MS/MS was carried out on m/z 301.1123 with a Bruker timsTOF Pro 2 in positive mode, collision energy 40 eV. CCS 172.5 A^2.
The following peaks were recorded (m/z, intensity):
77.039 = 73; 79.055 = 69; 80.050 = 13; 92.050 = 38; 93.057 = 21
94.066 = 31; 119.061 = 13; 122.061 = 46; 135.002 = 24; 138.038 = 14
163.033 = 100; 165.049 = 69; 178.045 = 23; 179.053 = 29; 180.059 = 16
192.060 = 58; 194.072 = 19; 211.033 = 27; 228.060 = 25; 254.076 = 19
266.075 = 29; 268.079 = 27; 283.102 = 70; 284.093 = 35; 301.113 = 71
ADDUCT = [M+H]+
FORMULA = C15H16N4OS
FRAGMENTS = 283.102 C15H15N4S+, 163.033 C8H7N2S+, 77.039 C6H5+
SMILES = CCc1nc(NCc2cccc(CO)n2)c2ccsc2n1
